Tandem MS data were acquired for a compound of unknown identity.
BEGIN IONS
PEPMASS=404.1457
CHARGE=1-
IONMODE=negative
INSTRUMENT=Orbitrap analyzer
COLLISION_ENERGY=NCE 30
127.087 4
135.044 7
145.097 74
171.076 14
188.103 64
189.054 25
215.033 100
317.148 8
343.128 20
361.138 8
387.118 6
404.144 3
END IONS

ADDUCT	[M-H]-
FRAGMENTS	343.128 C18H19N2O5-; 188.103 C7H14N3O3-; 145.097 C6H13N2O2-
FORMULA	C19H23N3O7
GROUPS	carboxylic acid; amide; phenol; urea; benzene ring
SMILES	Cc1c(CC(=O)NC(CCCCNC(N)=O)C(=O)O)c(=O)oc2cc(O)ccc12
NAME	EiM07-28582
